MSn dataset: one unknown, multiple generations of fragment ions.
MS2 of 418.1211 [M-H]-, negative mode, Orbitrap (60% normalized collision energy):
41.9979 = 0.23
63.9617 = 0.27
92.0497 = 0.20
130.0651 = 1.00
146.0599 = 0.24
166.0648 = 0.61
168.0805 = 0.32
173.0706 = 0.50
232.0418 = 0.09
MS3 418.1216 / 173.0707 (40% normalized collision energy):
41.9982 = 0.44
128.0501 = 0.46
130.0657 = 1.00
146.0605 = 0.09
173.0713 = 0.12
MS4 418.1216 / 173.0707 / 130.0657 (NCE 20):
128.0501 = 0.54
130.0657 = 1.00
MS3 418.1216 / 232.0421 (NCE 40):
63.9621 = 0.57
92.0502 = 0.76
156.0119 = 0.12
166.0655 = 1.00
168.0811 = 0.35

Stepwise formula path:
C23H20N3O3S-, minus C13H11NO2S gives C10H9N2O-, minus CHNO gives C9H8N-
C23H20N3O3S-, minus C11H10N2O gives C12H10NO2S-
- Which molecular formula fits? C23H21N3O3S
- Which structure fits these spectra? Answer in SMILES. O=C(Cc1c[nH]c2ccccc12)NCC(c1cccnc1)S(=O)(=O)c1ccccc1
